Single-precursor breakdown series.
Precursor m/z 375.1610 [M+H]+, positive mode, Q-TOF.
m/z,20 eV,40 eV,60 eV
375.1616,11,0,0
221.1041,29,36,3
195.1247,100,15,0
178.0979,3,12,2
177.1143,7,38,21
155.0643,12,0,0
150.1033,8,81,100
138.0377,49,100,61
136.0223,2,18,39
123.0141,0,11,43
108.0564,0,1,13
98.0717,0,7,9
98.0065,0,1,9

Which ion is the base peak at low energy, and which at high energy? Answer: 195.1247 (C9H15N4O+) and 150.1033 (C8H12N3+), respectively.
{"fragments": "221.1041 C10H13N4O2+; 195.1247 C9H15N4O+; 178.0979 C9H12N3O+; 177.1143 C9H13N4+; 155.0643 C7H11N2S+; 150.1033 C8H12N3+; 138.0377 C7H8NS+; 136.0223 C7H6NS+", "formula": "C17H22N6O2S", "smiles": "Cn1ccc(N2CCCC(NC(=O)NC(c3nccs3)C3CC3)C2=O)n1", "name": "3-[cyclopropyl(1,3-thiazol-2-yl)methyl]-1-[1-(1-methyl-1H-pyrazol-3-yl)-2-oxopiperidin-3-yl]urea"}
